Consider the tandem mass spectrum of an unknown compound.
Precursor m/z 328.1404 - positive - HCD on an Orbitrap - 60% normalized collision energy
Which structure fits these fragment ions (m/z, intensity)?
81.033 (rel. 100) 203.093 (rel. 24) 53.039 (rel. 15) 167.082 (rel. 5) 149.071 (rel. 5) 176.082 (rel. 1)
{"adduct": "[M+H]+", "neutral_mass": "327.1331", "precursor_ion": "C16H18N5O3+", "fragments": "203.093 C10H11N4O+, 81.033 C5H5O+, 53.039 C4H5+", "formula": "C16H17N5O3", "rdbe": "11", "groups": "amide, furan, pyrazole", "smiles": "O=C(Cn1ncn2nc3c(c2c1=O)CCCC3)NCc1ccco1"}
